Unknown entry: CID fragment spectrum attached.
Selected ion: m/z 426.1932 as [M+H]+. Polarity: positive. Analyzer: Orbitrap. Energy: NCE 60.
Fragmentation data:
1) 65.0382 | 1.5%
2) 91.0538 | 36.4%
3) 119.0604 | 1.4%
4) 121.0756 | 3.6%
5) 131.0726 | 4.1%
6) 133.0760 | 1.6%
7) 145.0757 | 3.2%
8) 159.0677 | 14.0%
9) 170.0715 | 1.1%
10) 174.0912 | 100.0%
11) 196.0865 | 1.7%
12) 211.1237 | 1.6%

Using [M+H]+, the arithmetic 426.1932 - 1.0073 gives 425.1859 Da for M.
Elemental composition C24H28ClN3O2 (-2.5 ppm, RDBE 12), picked from 61 formulas within 5 ppm.
Top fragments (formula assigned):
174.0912 C11H12NO+, loss of C13H17ClN2O
145.0757 C9H9N2+, loss of C15H20ClNO2
131.0726 C9H9N+, loss of C15H20ClN2O2
121.0756 C7H9N2+, loss of C17H20ClNO2
91.0538 C7H7+, loss of C17H22ClN3O2; benzyl/tropylium
Proposed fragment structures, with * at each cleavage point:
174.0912 *Cc1cn(C)c2ccc(OC)cc12
131.0726 *c1ccc2c(c1)c(*)cn2C
91.0538 *Cc1ccccc1*
The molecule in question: N-[(2-CHLOROPHENYL)METHYL]-1-[(5-METHOXY-1-METHYL-1H-INDOL-3-YL)METHYL]PIPERIDINE-4-CARBOXAMIDE (C24H28ClN3O2), SMILES COc1ccc2c(c1)c(CN1CCC(C(=O)NCc3ccccc3Cl)CC1)cn2C.
